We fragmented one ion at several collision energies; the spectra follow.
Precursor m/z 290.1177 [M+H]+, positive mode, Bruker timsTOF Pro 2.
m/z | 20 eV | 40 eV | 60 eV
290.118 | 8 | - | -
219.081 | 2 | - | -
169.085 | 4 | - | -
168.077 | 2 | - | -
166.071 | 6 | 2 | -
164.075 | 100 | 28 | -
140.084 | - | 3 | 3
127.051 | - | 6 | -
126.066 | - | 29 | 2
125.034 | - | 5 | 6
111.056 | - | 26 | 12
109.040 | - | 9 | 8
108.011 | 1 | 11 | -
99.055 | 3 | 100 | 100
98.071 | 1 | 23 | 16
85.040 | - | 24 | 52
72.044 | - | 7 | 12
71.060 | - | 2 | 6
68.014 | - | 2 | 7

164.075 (C6H14NO2S+) rules the low-energy spectrum, and 99.055 (C4H7N2O+) rules the high-energy one.
What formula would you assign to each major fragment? 164.075 C6H14NO2S+, 126.066 C5H8N3O+, 111.056 C5H7N2O+, 108.011 C2H6NO2S+, 99.055 C4H7N2O+, 85.040 C3H5N2O+, 72.044 C3H6NO+. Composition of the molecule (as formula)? C11H19N3O4S. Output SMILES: CCCCS(=O)(=O)N(C)CC(=O)Nc1cc(C)on1.
